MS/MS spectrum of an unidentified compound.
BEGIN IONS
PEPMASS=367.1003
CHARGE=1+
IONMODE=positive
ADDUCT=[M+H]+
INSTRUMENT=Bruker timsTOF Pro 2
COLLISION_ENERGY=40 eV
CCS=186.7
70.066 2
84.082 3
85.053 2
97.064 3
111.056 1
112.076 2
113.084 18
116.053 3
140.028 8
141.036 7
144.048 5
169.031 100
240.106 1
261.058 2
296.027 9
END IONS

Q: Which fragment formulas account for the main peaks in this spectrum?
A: 296.027 C12H11ClN3O2S+, 144.048 C6H10NOS+, 140.028 C5H6N3S+, 116.053 C5H10NS+, 84.082 C5H10N+
Q: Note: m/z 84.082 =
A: C5H10N+
Q: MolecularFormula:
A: C16H19ClN4O2S
Q: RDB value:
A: 9
Q: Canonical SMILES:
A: Cn1c(COc2ccccc2Cl)nnc1SCC(=O)N1CCCC1
